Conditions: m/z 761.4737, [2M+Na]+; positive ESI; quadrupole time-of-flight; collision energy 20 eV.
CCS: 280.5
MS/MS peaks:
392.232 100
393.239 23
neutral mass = 369.2416
formula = C22H31N3O2
fragments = 392.232 C22H31N3NaO2+
